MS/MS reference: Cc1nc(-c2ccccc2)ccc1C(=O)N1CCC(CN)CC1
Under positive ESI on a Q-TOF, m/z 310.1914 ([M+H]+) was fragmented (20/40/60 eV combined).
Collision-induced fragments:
115.0551:7 141.0709:18 167.0740:17 168.0819:46 170.0972:3 196.0768:53 198.0923:9 310.1931:100
